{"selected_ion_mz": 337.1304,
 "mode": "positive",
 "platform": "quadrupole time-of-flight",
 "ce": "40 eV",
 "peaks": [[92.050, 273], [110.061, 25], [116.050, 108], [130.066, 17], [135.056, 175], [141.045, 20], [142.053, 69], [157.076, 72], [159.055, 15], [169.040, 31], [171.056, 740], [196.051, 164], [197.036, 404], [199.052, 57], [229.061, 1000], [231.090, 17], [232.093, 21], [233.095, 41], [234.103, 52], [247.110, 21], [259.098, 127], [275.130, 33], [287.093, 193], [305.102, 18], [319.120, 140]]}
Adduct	[M+H]+
Formula	C18H16N4O3
Smiles	COC(=O)c1cc(C(=O)Nc2ccc(C)cn2)n(-c2ccccc2)n1
